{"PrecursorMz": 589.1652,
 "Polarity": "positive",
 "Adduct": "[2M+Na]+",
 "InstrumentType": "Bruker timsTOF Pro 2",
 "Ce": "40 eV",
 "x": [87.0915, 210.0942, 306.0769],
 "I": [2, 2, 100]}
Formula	C13H17NO4S
Fragments	306.0769 C13H17NNaO4S+
Rdbe	6
Smiles	CN(C1CCC1)S(=O)(=O)c1cccc2c1OCCO2
